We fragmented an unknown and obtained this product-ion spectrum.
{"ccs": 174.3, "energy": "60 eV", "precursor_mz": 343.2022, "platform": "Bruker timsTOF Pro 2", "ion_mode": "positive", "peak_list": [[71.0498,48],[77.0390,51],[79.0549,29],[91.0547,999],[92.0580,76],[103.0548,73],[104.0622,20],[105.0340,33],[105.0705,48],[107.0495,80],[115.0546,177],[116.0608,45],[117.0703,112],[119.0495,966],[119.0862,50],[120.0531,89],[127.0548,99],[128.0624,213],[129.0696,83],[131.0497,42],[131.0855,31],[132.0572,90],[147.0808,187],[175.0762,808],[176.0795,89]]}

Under [M+H]+, neutral M equals 343.2022 - 1.0073 = 342.1949 Da.
Candidate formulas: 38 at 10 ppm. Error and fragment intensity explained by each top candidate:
C13H26N8OS -0.3 ppm, 89%
C20H26N2O3 +1.7 ppm, 95%
C14H27N6O2P +4.7 ppm, 90%
C13H23FN8O2 +6.2 ppm, 91%
Given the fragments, C20H26N2O3 is the most plausible formula (+1.7 ppm; RDBE 9).
Peak-by-peak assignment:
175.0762 C11H11O2+, loss of C9H16N2O
147.0808 C10H11O+, loss of C10H16N2O2
132.0572 C9H8O+, loss of C11H19N2O2
128.0624 C10H8+, loss of C10H19N2O3
127.0548 C10H7+, loss of C10H20N2O3
119.0495 C8H7O+, loss of C12H20N2O2
117.0703 C9H9+, loss of C11H18N2O3
115.0546 C9H7+, loss of C11H20N2O3
91.0547 C7H7+, loss of C13H20N2O3; benzyl/tropylium
These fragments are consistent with 1-cyclopropanecarbonyl-4-[3-(oxolan-3-yl)benzoyl]-1,4-diazepane, C20H26N2O3 (O=C(c1cccc(C2CCOC2)c1)N1CCCN(C(=O)C2CC2)CC1).
